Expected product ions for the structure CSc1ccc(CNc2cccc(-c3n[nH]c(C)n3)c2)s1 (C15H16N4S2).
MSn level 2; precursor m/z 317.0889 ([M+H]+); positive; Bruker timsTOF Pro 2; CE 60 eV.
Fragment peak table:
127.975[100][C5H4S2+] 142.999[73][C6H7S2+] 147.079[39] 84.004[31][C4H4S+] 126.968[13][C5H3S2+] 97.011[12][C5H5S+] 106.053[10] 110.019[8]
